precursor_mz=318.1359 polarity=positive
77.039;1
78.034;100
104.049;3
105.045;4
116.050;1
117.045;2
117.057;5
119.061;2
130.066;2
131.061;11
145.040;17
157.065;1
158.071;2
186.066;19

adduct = [M+H]+
neutral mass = 317.1277
formula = C18H15N5O
smiles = N(C(=O)c1cnn(-c2ccccn2)c1C)c1cccc2[nH]ccc12
instrument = Bruker timsTOF Pro 2
collision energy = 60 eV
ccs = 178.3
